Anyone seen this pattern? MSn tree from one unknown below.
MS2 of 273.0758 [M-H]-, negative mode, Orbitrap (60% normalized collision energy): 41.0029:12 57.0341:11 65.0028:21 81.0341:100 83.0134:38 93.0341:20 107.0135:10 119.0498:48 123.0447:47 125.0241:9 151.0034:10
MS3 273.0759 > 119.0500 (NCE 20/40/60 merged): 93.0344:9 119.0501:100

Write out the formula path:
C15H13O5- -(C7H6O4)-> C8H7O-
Q: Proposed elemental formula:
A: C15H14O5
Q: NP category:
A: Shikimates and Phenylpropanoids; Flavonoids
Q: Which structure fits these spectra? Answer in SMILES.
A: O=C(CCc1ccc(O)cc1)c1c(O)cc(O)cc1O
Q: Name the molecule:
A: phloretin
